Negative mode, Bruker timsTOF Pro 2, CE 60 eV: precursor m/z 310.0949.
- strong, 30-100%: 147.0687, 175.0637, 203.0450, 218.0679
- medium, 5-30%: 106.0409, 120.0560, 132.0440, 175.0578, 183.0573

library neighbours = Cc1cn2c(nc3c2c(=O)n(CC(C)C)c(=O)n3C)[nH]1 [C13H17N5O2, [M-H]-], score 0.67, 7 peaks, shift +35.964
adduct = [M-H]-
neutral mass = 311.1018
formula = C15H13N5O3
precursor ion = C15H12N5O3-
smiles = [nH]1c(=O)c2c(nc3n(-c4cccc(O)c4)c(C)cn23)n(C)c1=O
name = 8-(3-hydroxyphenyl)-1,7-dimethyl-1H,2H,3H,4H,8H-imidazo[1,2-g]purine-2,4-dione
